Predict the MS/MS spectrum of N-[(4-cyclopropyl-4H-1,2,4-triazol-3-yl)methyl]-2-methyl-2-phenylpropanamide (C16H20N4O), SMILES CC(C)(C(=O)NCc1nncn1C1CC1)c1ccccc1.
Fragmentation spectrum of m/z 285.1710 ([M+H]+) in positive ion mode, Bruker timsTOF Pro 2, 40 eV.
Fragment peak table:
70.0407 (3), 79.0549 (3), 91.0549 (100), 97.0513 (4), 110.0718 (41), 119.0861 (94), 122.0719 (21), 139.0983 (30)
